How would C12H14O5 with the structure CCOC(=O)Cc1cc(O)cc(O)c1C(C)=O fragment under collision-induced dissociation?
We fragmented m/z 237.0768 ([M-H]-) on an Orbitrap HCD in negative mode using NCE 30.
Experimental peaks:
123.044 : 10%
147.044 : 72%
149.024 : 19%
191.034 : 100%
193.086 : 47%
195.065 : 91%
221.044 : 7%
237.076 : 73%
